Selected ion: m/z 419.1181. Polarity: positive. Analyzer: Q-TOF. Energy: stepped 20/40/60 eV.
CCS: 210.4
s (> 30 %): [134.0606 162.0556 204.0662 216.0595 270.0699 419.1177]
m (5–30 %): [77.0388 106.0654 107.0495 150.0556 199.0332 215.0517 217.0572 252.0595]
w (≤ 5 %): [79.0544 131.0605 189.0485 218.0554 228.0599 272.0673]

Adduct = [M+H]+
Neutral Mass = 418.1100
Formula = C22H18N4O3S
Diagnostic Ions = 77.0388 = phenyl
Groups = amide, lactam, benzene ring, imidazole, thiazole
Smiles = O=C(CCN1C(=O)COc2ccccc21)Nc1ccc(-c2cn3ccsc3n2)cc1
